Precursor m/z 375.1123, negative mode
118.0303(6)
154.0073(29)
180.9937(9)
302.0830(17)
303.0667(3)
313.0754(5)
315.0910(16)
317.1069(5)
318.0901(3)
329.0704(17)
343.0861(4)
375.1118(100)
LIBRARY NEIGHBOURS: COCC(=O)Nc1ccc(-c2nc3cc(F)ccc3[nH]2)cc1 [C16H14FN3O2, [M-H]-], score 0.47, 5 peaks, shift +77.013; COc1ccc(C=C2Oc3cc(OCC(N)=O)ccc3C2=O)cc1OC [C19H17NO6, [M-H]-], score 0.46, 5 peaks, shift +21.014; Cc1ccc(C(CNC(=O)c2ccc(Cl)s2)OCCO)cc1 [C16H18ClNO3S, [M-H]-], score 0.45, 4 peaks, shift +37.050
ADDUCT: [M-H]-
FORMULA: C19H21ClN2O4
PRECURSOR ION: C19H20ClN2O4-
FRAGMENTS: 343.0861 C18H16ClN2O3-; 329.0704 C17H14ClN2O3-; 317.1069 C17H18ClN2O2-; 315.0910 C17H16ClN2O2-; 313.0754 C17H14ClN2O2-; 180.9937 C8H4ClNO2-; 154.0073 C7H5ClNO-
RDBE: 10
SMILES: COc1cc(CNC2COc3ccccc3C2)cc(Cl)c1OCC(N)=O
INSTRUMENT: Bruker timsTOF Pro 2
COLLISION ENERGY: stepped 20/40/60 eV
CCS: 190.1
